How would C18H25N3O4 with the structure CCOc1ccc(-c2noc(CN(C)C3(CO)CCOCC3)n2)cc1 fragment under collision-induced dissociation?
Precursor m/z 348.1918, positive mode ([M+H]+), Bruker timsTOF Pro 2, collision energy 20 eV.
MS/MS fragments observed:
>30%	158.1185 / 234.1242
5-30%	191.0825 / 163.0875 / 348.1925
<5%	97.0653 / 115.0763
CCS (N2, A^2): 192.4
